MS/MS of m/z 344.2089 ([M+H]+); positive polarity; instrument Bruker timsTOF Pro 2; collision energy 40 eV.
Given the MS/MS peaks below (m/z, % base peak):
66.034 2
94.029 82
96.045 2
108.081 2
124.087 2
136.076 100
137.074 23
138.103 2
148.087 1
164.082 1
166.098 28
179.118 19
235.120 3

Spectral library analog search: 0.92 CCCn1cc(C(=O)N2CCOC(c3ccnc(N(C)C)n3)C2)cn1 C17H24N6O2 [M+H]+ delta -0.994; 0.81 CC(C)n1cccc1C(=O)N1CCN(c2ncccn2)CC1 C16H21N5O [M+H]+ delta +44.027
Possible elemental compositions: C18H25N5O2 (+2.3 ppm), C14H30FNO7 (+2.9 ppm), C10H30ClN9S (-5.0 ppm), C15H29N5O2S (-7.5 ppm); 28 CHNOPSFCl formulas within 10 ppm
What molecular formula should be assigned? C18H25N5O2
Loss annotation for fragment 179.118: C8H11N3O
Groups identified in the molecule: amide, morpholine, pyrimidine
Any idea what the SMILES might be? CC(C)n1cccc1C(=O)N1CCOC(c2ccnc(N(C)C)n2)C1
Proper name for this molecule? N,N-dimethyl-4-{4-[1-(propan-2-yl)-1H-pyrrole-2-carbonyl]morpholin-2-yl}pyrimidin-2-amine
